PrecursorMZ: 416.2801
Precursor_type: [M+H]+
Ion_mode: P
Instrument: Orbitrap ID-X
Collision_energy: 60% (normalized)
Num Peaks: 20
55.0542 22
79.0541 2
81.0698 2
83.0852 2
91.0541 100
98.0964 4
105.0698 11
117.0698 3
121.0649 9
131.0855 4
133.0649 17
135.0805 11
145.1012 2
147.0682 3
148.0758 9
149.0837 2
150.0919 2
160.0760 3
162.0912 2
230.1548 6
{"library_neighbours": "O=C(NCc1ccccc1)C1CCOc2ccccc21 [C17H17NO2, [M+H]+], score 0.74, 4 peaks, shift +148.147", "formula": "C25H37NO4", "rdbe": "8", "class": "Benzene and substituted derivatives / Benzyl alcohols", "groups": "phenol, alcohol, secondary amine, benzene ring", "smiles": "OCc1cc(C(O)CNCCCCCCOCCCCc2ccccc2)ccc1O", "name": "salmeterol"}
